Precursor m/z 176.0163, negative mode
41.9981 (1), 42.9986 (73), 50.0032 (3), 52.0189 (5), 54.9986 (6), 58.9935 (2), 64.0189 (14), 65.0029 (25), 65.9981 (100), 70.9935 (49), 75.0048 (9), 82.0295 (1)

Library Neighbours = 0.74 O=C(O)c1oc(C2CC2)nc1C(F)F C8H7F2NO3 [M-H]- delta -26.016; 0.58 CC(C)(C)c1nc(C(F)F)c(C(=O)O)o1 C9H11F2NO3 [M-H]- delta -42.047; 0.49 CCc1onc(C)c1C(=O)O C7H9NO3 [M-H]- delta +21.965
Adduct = [M-H]-
Neutral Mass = 177.0237
Candidate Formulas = C6H5F2NO3 (-1.0 ppm)
Formula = C6H5F2NO3
Fragments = 65.9981 C3NO-, 65.0029 C4HO-, 64.0189 C4H2N-, 52.0189 C3H2N-, 50.0032 C3N-
Smiles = Cc1noc(C(F)F)c1C(=O)O
Instrument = Orbitrap ID-X
Collision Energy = NCE 60%
